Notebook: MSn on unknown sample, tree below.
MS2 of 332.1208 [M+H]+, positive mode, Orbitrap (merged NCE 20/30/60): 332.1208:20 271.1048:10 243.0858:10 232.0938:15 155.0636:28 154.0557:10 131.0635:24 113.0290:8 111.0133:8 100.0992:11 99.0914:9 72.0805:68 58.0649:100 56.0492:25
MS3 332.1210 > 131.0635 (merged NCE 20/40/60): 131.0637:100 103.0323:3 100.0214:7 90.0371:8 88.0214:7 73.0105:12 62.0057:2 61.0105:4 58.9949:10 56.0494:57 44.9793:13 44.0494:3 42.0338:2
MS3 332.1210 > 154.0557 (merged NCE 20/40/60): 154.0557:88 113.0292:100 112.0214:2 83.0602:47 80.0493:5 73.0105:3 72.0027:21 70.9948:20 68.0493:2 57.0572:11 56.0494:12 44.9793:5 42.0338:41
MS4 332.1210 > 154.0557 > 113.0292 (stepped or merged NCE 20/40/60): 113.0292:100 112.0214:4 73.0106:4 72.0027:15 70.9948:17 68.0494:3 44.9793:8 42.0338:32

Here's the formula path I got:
C12H22N5O2S2+ -(C7H11N3O2S)-> C5H11N2S+
C12H22N5O2S2+ -(C5H12N3O2S)-> C7H10N2S+ -(C2H3N)-> C5H7NS+
1. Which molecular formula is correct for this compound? C12H21N5O2S2
2. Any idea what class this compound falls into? Thiazoles
3. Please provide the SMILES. N(C)C(=C[N+](=O)[O-])NCCSCc1csc(CN(C)C)n1
4. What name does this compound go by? Axid Ar
